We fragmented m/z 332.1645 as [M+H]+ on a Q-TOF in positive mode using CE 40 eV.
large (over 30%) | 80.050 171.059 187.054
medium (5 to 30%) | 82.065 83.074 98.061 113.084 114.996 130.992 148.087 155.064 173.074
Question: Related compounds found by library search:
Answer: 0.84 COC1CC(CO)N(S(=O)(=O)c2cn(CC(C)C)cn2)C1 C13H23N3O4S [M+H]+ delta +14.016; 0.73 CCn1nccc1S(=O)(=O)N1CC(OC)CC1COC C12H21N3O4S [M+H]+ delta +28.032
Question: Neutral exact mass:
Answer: 331.1566
Question: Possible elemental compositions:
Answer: C14H25N3O4S (+2.0 ppm), C10H24F2N5O3P (-3.8 ppm), C17H21F4NO (+3.9 ppm); 43 CHNOPSFCl formulas within 10 ppm
Question: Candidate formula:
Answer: C14H25N3O4S
Question: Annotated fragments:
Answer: 187.054 C7H11N2O2S+; 171.059 C7H11N2OS+; 113.084 C6H11NO+; 98.061 C5H8NO+; 80.050 C5H6N+
Question: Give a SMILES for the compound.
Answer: C1(COC)CC(OC)CN1S(=O)(=O)c1cn(CC(C)C)cn1
Question: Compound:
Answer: 4-{[(2S,4R)-4-methoxy-2-(methoxymethyl)pyrrolidin-1-yl]sulfonyl}-1-(2-methylpropyl)-1H-imidazole
